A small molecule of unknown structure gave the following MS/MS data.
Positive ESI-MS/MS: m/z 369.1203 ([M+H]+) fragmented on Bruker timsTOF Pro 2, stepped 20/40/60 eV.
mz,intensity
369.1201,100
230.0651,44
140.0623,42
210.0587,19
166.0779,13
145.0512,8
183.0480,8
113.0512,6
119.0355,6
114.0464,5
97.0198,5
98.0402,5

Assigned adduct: [M+H]+. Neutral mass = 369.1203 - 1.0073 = 368.1130 Da.
Searched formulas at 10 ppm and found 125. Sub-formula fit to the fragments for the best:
C11H13F5N8O -0.6 ppm, 100%
C14H23F2N2O3PS -1.3 ppm, 100%
C21H15F3N2O -1.7 ppm, 100%
C14H12F4N8 +2.5 ppm, 100%
Tied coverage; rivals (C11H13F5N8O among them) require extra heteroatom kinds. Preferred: C14H12F4N8, +2.5 ppm, RDBE 11.
Given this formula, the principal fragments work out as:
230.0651 C8H7F3N5+, loss of C6H6FN3
210.0587 C8H6F2N5+, loss of C6H7F2N3
166.0779 C8H9FN3+, loss of C6H4F3N5
145.0512 C7H5N4+, loss of C7H8F4N4
140.0623 C6H7FN3+, loss of C8H6F3N5
119.0355 C5H3N4+, loss of C9H10F4N4
114.0464 C4H5FN3+, loss of C10H8F3N5
Record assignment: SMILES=Fc1cnc(N2CCN(c3nc(C(F)(F)F)nc4[nH]cnc34)CC2)nc1; formula=C14H12F4N8
